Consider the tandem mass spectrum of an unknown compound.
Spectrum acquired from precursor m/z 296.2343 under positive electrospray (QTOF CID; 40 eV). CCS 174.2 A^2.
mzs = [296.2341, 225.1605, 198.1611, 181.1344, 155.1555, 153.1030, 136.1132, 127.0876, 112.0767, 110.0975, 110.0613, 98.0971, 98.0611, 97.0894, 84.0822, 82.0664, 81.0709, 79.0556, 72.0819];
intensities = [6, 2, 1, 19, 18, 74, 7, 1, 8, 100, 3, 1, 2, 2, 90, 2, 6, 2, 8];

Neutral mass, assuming [M+H]+: 296.2343 - 1.0073 = 295.2270 Da.
6 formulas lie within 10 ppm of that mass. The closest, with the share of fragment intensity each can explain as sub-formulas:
C9H29N9S +1.2 ppm, 34%
C16H29N3O2 +3.5 ppm, 100%
C11H27F2N7 -8.7 ppm, 34%
C9H26FN9O +8.8 ppm, 41%
Preferred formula C16H29N3O2 -- +3.5 ppm, RDBE 4, strongest fragment support.
The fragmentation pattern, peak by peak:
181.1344 C10H17N2O+, loss of C6H13NO
155.1555 C9H19N2+, loss of C7H11NO2
153.1030 C8H13N2O+, loss of C8H17NO
136.1132 C9H14N+, loss of C7H16N2O2
112.0767 C6H10NO+, loss of C10H20N2O
110.0975 C7H12N+, loss of C9H18N2O2
84.0822 C5H10N+, loss of C11H20N2O2; tetrahydropyridinium (piperidine type)
81.0709 C6H9+, loss of C10H21N3O2
72.0819 C4H10N+, loss of C12H20N2O2
Fragment-to-structure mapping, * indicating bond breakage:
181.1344 *C(=O)N1CCC(N2CCCC2)CC1
155.1555 *N1CCC(N2CCCC2)CC1
136.1132 *CCC(CC*)N1CCCC1
112.0767 *NC1CCC(O)CC1
Taken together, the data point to N-(4-hydroxycyclohexyl)-4-(pyrrolidin-1-yl)piperidine-1-carboxamide (C16H29N3O2; O=C(NC1CCC(O)CC1)N1CCC(N2CCCC2)CC1).
